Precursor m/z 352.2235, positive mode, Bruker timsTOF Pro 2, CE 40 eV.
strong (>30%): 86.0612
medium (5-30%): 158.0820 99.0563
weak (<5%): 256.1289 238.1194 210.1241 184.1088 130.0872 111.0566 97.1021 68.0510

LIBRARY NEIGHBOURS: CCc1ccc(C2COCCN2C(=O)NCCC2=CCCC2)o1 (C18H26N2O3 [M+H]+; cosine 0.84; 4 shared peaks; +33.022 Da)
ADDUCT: [M+H]+
FORMULA: C18H29N3O4
FRAGMENTS: 158.0820 C7H12NO3+, 111.0566 C5H7N2O+, 99.0563 C4H7N2O+, 86.0612 C4H8NO+, 68.0510 C4H6N+
SMILES: CCc1nnc(C2CC(O)CN2C(=O)C(C)OC2CCCCCC2)o1
